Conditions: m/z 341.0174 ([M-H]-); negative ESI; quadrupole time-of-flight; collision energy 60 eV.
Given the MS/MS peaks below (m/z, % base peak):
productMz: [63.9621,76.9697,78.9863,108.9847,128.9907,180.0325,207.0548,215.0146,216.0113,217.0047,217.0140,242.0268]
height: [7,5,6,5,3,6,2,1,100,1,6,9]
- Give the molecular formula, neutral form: C14H12ClFN2O3S
- What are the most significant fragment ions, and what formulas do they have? 78.9863 CH3O2S-; 76.9697 CHO2S-; 63.9621 O2S-
- Rings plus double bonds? 9
- Structure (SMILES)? C(=O)(Nc1ccc(NS(C)(=O)=O)cc1)c1ccc(Cl)cc1F
